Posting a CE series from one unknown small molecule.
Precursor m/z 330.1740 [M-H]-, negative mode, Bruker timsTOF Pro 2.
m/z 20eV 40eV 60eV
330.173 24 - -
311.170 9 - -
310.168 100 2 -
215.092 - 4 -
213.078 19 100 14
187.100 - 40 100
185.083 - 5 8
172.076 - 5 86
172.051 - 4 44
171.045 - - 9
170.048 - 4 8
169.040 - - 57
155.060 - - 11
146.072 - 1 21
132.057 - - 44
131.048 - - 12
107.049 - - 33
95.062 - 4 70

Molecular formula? C17H22FN5O
Give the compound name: N-[6-(3,5-dimethyl-1H-pyrazol-1-yl)pyridin-3-yl]-3-fluoro-3-methylpiperidine-1-carboxamide
Q: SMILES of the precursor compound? Cc1cc(C)n(-c2ccc(NC(=O)N3CCCC(C)(F)C3)cn2)n1
